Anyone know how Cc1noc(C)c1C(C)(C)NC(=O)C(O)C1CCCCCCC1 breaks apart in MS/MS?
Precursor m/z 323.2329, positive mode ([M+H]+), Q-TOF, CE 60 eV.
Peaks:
strong (>30%): 96.082
medium (5-30%): 77.039 79.054 80.050 81.058 81.070 91.055 94.066 95.074 98.061
weak (<5%): 67.054 68.050 108.081 120.082 138.094
CCS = 182.3
